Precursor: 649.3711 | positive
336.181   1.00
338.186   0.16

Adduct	[2M+Na]+
Formula	C17H23N5O
Instrument	Bruker timsTOF Pro 2
Collision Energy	20 eV
Ccs	268.2
